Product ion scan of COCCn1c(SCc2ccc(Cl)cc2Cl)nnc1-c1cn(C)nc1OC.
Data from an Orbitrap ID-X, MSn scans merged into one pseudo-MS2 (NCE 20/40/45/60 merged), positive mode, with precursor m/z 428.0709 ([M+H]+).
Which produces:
dominant: 158.9761, 211.0521, 428.0699 | intermediate: 89.0384, 138.0660, 182.0494, 193.0415, 210.0443
